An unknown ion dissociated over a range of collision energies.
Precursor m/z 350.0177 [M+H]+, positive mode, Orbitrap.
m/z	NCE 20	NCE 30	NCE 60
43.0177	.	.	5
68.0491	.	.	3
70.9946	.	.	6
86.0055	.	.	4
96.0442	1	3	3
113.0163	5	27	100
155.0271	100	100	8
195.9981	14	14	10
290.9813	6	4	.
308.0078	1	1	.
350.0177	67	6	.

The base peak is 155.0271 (C6H7N2OS+) when the collision energy is low and 113.0163 (C4H5N2S+) when it is high.
Q: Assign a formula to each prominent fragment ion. 195.9981 C9H7ClNS+; 155.0271 C6H7N2OS+; 113.0163 C4H5N2S+. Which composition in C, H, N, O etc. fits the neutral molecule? C15H12ClN3OS2. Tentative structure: CC(=O)Nc1nc(CSc2ccnc3cc(Cl)ccc23)cs1. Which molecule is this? N-(4-{[(7-chloroquinolin-4-yl)sulfanyl]methyl}-1,3-thiazol-2-yl)acetamide.
